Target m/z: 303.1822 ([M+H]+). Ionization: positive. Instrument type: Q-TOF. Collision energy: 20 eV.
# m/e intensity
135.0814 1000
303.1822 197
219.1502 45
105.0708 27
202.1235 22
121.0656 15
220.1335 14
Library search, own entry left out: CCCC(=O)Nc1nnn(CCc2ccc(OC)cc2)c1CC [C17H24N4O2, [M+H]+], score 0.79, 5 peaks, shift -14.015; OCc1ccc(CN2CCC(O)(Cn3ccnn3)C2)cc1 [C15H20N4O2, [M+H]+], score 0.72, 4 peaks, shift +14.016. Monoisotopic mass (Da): 302.1743. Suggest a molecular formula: C16H22N4O2. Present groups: amide; methoxy; benzene ring. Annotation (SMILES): CCC(=O)Nc1nnn(CCc2ccc(OC)cc2)c1CC.
